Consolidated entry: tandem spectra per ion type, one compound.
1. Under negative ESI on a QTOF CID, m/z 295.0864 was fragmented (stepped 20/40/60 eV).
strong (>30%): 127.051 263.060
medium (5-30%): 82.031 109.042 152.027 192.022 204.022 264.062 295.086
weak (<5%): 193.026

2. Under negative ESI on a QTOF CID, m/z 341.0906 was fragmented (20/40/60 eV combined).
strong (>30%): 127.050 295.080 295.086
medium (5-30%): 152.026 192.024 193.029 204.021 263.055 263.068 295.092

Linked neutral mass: 296.0937 from 295.0864 as [M-H]-, 296.0924 from 341.0906 as [M+HCOO]-
{"formula": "C14H17ClN2O3", "fragments": "from the [M+HCOO]- precursor, 295.086 C14H16ClN2O3-; 263.055 C13H12ClN2O2-; 204.021 C11H7ClNO-; 152.026 C8H7ClN-; 127.050 C5H7N2O2-", "smiles": "COC(CNC(=O)C1CCC(=O)N1)c1cccc(Cl)c1", "name": "(2R)-N-[2-(3-chlorophenyl)-2-methoxyethyl]-5-oxopyrrolidine-2-carboxamide"}
